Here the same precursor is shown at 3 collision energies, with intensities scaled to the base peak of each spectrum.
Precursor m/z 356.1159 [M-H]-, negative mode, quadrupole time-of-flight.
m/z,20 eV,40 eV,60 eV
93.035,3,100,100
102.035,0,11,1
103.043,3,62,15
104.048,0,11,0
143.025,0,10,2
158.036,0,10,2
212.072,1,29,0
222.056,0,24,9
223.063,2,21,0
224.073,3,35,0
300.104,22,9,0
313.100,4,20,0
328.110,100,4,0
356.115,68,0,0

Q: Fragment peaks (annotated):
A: 212.072 C13H10NO2-; 103.043 C7H5N-; 102.035 C7H4N-; 93.035 C6H5O-
Q: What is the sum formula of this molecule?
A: C20H15N5O2
Q: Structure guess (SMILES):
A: O=C(Nc1cccc(-c2nnn[nH]2)c1)c1cccc(Oc2ccccc2)c1
Q: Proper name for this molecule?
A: 3-phenoxy-N-[3-(1H-1,2,3,4-tetrazol-5-yl)phenyl]benzamide
